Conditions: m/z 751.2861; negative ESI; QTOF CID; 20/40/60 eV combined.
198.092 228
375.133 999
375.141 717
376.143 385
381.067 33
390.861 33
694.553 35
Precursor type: [2M-H]-
Which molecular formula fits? C19H24N2O4S
Double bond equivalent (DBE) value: 9
